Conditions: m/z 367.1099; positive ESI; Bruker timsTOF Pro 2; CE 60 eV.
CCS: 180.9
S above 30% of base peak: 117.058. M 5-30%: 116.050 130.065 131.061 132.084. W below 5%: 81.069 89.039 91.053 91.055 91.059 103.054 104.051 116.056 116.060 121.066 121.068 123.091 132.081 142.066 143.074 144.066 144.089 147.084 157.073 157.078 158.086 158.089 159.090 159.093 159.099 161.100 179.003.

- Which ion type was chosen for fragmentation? [M+Na]+
- State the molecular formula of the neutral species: C18H20N2O3S
- Which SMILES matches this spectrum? CCN(c1ccc2[nH]ccc2c1)S(=O)(=O)Cc1cccc(OC)c1
